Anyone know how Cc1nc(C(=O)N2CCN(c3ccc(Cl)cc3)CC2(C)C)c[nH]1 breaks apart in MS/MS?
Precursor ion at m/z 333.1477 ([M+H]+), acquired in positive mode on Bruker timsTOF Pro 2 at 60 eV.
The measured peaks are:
s [above 30% of base peak]:
108.0564 [C5H6N3+] 109.0404 [C5H5N2O+]
m [5-30%]:
152.0826 [C7H10N3O+] 81.0457 [C4H5N2+] 152.0271 [C8H7ClN+]
w [below 5%]:
140.0267 [C7H7ClN+] 118.0651 [C8H8N+]
Ion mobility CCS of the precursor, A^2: 186.0
